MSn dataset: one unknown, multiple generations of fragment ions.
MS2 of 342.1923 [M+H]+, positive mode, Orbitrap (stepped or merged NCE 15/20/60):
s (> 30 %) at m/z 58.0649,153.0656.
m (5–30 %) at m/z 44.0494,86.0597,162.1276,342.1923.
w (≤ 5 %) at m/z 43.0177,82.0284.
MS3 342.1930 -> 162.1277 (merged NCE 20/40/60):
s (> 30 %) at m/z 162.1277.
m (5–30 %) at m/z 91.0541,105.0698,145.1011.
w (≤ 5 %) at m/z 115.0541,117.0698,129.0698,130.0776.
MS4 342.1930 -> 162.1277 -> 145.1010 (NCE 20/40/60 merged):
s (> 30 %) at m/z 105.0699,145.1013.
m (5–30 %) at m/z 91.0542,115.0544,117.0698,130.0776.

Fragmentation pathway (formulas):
C18H24N5O2+ -(C7H8N4O2)-> C11H16N+ -(H3N)-> C11H13+
Formula	C18H23N5O2
Name	N,N-dimethyl-2-{4-[3-(2-methylphenyl)pyrrolidine-1-carbonyl]-1H-1,2,3-triazol-1-yl}acetamide
Smiles	Cc1ccccc1C1CCN(C(=O)c2cn(CC(=O)N(C)C)nn2)C1
